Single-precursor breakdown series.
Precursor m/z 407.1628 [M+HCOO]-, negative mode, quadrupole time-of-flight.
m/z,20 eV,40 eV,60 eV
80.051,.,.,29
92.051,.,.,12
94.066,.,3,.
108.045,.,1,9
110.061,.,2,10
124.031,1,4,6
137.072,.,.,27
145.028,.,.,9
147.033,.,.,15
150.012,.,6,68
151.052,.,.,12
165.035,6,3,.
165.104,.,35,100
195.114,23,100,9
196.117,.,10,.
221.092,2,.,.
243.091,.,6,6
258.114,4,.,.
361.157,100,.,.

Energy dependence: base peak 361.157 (C19H22FN2O4-) at low CE -> 165.104 (C9H13N2O-) at high CE.
1. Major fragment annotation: 361.157 C19H22FN2O4-; 195.114 C10H15N2O2-; 165.104 C9H13N2O-; 151.052 C7H7N2O2-; 150.012 C8H3FO2-; 147.033 C8H5NO2-; 137.072 C7H9N2O-; 92.051 C6H6N-
2. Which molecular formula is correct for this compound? C19H23FN2O4
3. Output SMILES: COc1ccc(CC(=O)N2C(C(=O)NC3CC3)CC3OCCC32)c(F)c1
